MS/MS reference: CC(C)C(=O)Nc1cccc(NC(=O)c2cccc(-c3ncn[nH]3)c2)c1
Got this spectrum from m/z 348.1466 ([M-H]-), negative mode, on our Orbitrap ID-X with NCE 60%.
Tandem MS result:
# medium
143.0482 278.1045
# large
133.0401 144.0561 203.0818
